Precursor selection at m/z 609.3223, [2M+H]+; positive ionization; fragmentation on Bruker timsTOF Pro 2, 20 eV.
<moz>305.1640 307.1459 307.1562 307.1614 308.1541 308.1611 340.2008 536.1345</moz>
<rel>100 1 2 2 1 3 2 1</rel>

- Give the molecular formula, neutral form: C12H24N4O3S
- Fragmentation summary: 305.1640 C12H25N4O3S+
